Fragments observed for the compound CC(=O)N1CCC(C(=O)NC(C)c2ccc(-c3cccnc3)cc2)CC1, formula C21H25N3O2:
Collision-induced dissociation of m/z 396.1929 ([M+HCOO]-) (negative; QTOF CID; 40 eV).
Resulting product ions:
350.187,0.13 <C21H24N3O2->
308.176,1.00 <C19H22N3O->
293.153,0.08
291.153,0.06 <C19H19N2O->
154.066,0.02 <C11H8N->
126.091,0.06 <C7H12NO->
CCS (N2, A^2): 209.1
